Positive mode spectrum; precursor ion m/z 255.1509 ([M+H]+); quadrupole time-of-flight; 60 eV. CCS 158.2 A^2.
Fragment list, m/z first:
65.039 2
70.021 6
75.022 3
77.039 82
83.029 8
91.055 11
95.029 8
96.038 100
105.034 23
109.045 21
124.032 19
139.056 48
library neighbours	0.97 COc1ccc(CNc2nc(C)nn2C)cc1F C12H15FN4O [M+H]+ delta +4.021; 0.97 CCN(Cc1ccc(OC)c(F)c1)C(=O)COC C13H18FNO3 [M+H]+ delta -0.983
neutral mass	254.1431
formula	C13H19FN2O2
precursor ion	C13H20FN2O2+
diagnostic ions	109.045 = fluorobenzyl; 77.039 = phenyl
smiles	COc1ccc(CN(C)C(=O)NC(C)C)cc1F
